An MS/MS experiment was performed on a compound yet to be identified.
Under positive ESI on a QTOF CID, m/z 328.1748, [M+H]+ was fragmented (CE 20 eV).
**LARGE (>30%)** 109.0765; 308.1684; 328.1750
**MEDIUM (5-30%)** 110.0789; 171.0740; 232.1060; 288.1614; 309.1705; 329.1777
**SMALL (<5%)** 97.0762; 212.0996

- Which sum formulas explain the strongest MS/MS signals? 308.1684 C15H20F2N5+, 288.1614 C15H19FN5+, 232.1060 C10H13F3N3+, 171.0740 C8H9F2N2+, 109.0765 C6H9N2+, 97.0762 C5H9N2+
- Which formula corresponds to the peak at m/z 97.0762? C5H9N2+
- Molecular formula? C15H20F3N5
- Structure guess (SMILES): Cc1nn(C)cc1CNCC1CCc2nc(C(F)(F)F)cn2C1
